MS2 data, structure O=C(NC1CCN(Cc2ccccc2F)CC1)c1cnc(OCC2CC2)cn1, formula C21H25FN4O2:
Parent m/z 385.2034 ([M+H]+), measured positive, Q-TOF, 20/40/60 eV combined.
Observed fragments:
strong (>30%): 109.045 192.119 385.205
medium (5-30%): 331.158
weak (<5%): 83.030
